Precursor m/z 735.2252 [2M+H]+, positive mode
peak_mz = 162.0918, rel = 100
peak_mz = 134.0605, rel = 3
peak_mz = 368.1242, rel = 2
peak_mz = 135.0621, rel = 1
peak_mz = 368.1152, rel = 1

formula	C20H18ClN3O2
fragments	162.0918 C10H12NO+
smiles	c1cc(Cl)c2ncccc2c1C(=O)NC1CCCOC1c1ccncc1
name	8-chloro-N-[(2R,3S)-2-(pyridin-4-yl)oxan-3-yl]quinoline-5-carboxamide
instrument	Bruker timsTOF Pro 2
collision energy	60 eV
ccs	257.2
